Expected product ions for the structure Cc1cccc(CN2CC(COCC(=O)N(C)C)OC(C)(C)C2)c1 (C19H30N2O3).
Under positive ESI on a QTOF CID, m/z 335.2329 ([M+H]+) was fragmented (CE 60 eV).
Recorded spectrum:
mz,rel. int.,Ion
77.040,19,C6H5+
79.055,18,C6H7+
84.082,3,C5H10N+
103.055,18,C8H7+
104.072,2,C4H10NO2+
105.071,100,C8H9+
Collision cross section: 183.5
